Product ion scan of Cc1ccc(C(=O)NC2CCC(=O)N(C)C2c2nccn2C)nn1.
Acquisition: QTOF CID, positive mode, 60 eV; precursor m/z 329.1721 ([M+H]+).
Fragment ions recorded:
mass/charge, rel_int, Annotation
83.061, 0.24, C4H7N2+
95.061, 0.19, C5H7N2+
121.041, 0.28, C6H5N2O+
133.077, 0.25, C8H9N2+
134.072, 0.23, C7H8N3+
162.067, 0.61, C8H8N3O+
176.082, 1.00, C9H10N3O+
204.077, 0.33, C10H10N3O2+
